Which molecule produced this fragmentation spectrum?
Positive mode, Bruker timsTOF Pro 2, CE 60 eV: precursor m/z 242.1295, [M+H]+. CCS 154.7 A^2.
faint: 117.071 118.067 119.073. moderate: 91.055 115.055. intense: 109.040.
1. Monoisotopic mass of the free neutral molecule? 241.1215
2. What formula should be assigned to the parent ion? C14H16N3O+
3. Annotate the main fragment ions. 119.073 C8H9N+; 117.071 C9H9+; 115.055 C9H7+; 109.040 C5H5N2O+; 91.055 C7H7+
4. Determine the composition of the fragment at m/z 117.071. C9H9+
5. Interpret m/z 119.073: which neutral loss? C6H7N2O
6. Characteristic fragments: 91.055 = benzyl/tropylium
7. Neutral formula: C14H15N3O
8. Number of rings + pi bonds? 9
9. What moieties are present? amide, benzene ring, pyrazole
10. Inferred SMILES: C1C(NC(=O)c2cc(C)n[nH]2)C1c1ccccc1
